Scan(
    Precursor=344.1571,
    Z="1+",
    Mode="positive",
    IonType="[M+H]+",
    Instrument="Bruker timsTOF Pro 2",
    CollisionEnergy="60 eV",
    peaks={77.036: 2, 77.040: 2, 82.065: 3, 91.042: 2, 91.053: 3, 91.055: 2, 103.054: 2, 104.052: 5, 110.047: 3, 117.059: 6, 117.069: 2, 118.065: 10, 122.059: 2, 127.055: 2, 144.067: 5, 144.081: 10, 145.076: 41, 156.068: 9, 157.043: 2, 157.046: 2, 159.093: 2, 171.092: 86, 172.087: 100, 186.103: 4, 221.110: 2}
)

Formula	C19H19F2N3O
Smiles	CC(NCc1cccc(OC(F)F)c1)c1ccc(-n2ccnc2)cc1
